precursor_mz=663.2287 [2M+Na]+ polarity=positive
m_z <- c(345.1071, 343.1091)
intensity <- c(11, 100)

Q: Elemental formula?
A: C16H20N2O3S
Q: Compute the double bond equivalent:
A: 8
Q: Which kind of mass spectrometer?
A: Bruker timsTOF Pro 2
Q: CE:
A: 20/40/60 eV combined
Q: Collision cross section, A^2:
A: 256.2
